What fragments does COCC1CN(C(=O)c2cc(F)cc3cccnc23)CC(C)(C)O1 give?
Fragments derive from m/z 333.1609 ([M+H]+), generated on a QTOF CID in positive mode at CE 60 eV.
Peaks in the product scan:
**Dominant [30-100%]** 146.041 [C9H5FN+]	174.036 [C10H5FNO+]
**Intermediate [5-30%]** 126.035	154.041
**Minor [0-5%]** 99.024	100.019	119.030
CCS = 176.8
